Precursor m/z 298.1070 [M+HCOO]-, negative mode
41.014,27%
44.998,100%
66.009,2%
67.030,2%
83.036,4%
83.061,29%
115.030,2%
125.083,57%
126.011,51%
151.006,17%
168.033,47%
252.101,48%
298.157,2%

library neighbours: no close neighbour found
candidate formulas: C11H16ClN5 (-2.5 ppm), C10H20ClNO4 (+2.8 ppm), C8H19N3O4S (-3.3 ppm), C9H20NO5P (+3.5 ppm), C6H13F2N7O2 (-4.3 ppm); 10 CHNOPSFCl formulas within 5 ppm
formula: C11H16ClN5
fragments: 252.101 C11H15ClN5-; 168.033 C7H7ClN3-; 126.011 C6H5ClN-; 125.083 C5H9N4-; 83.061 C4H7N2-
neutral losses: CH2O2 (formic acid from the adduct) to 252.101
class: Organonitrogen compounds / Guanidines
name: chlorguanide
smiles: CC(C)N=C(N)N=C(N)Nc1ccc(Cl)cc1
instrument: Orbitrap ID-X, MSn scans merged into one pseudo-MS2
collision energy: stepped or merged NCE 15/20/40/60
